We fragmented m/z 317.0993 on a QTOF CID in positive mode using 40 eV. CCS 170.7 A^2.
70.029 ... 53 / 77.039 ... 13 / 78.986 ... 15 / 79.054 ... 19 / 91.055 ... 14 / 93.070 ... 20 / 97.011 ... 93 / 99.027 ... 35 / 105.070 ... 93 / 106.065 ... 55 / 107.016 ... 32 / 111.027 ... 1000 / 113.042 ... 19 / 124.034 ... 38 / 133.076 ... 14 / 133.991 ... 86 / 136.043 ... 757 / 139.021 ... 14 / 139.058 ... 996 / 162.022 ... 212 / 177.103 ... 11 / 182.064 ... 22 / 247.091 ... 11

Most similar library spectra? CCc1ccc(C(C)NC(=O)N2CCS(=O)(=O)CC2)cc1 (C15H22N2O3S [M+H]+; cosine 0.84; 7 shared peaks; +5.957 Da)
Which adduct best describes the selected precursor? [M+H]+
Molecule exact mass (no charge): 316.0915
Formula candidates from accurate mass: C13H17F5OS (0.0 ppm), C13H20N2O3S2 (+1.5 ppm), C11H11F3N6O2 (+7.8 ppm), C13H12F4N4O (-8.5 ppm); 64 CHNOPSFCl formulas within 10 ppm
State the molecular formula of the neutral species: C13H20N2O3S2
MS2 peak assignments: 162.022 C5H8NO3S+; 139.058 C8H11S+; 136.043 C4H10NO2S+; 111.027 C6H7S+; 97.011 C5H5S+
Compound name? N-[1-(5-methylthiophen-2-yl)propan-2-yl]-1,1-dioxo-1lambda6-thiomorpholine-4-carboxamide
Structure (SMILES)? Cc1ccc(CC(C)NC(=O)N2CCS(=O)(=O)CC2)s1
